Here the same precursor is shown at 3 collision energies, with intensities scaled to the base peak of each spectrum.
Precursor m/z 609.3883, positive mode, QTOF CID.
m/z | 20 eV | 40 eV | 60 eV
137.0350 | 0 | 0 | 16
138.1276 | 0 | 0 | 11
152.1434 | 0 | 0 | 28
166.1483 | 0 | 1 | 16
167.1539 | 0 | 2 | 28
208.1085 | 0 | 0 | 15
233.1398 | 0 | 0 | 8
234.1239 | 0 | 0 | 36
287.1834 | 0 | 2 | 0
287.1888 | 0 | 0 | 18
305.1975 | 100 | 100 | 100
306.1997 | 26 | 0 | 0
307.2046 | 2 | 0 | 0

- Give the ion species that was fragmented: [2M+H]+
- Interpreted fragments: 305.1975 C16H25N4O2+; 287.1888 C16H23N4O+; 234.1239 C12H16N3O2+; 208.1085 C10H14N3O2+; 167.1539 C10H19N2+; 166.1483 C10H18N2+; 152.1434 C10H18N+; 138.1276 C9H16N+
- Assigned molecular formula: C16H24N4O2
- Report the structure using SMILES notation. CCC1CN2CCCCC2CN1C(=O)c1ncc(OC)cn1
